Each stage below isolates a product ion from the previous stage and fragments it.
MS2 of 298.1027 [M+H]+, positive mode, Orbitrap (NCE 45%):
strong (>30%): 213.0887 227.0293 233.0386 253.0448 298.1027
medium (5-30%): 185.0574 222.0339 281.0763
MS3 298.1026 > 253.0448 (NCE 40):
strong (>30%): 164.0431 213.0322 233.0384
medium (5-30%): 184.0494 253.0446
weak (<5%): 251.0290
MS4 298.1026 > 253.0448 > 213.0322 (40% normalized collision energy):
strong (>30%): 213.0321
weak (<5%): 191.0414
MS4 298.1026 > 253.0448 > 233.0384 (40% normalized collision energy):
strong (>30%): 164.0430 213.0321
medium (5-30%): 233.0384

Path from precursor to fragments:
C13H14F6N+ -(C2H7N)-> C11H7F6+ -(F2H2)-> C11H5F4+
C13H14F6N+ -(C2H7N)-> C11H7F6+ -(FH)-> C11H6F5+
- What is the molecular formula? C13H13F6N
- Assigned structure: FC(F)(F)c1cc(C2CCCCN2)cc(C(F)(F)F)c1
